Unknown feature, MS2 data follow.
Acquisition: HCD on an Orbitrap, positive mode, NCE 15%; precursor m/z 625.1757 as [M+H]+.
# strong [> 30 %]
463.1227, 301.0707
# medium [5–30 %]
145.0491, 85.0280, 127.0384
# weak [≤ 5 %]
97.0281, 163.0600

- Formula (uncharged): C28H32O16
- Proposed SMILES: COc1cc(O)c2c(=O)c(OC3OC(CO)C(O)C(O)C3O)c(-c3ccc(OC4OC(CO)C(O)C(O)C4O)cc3)oc2c1
- What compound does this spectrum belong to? Complanatuside
- Genus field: Astragalus
